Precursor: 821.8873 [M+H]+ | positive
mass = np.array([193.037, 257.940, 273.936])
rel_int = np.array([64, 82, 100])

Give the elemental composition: C19H26I3N3O9
Assign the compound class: Benzenoids > Benzene and substituted derivatives > Anilides
Propose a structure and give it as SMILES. CC(=O)N(CC(O)CO)c1c(I)c(C(=O)NCC(O)CO)c(I)c(C(=O)NCC(O)CO)c1I
Proposed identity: iohexol
MS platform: Orbitrap ID-X
CE: NCE 15/20/60 merged
